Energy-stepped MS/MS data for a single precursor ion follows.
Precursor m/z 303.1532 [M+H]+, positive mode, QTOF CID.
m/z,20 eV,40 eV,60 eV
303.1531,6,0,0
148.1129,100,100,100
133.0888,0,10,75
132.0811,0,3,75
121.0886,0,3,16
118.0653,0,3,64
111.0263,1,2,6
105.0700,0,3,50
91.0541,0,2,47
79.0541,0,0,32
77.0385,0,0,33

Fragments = 148.1129 C10H14N+; 133.0888 C9H11N+; 132.0811 C9H10N+; 121.0886 C8H11N+; 118.0653 C8H8N+; 105.0700 C8H9+; 91.0541 C7H7+; 77.0385 C6H5+
Formula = C17H22N2OS
Name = 2-[(3,5-dimethylphenyl)amino]-N-[2-(thiophen-2-yl)ethyl]propanamide
Smiles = Cc1cc(C)cc(NC(C)C(=O)NCCc2cccs2)c1
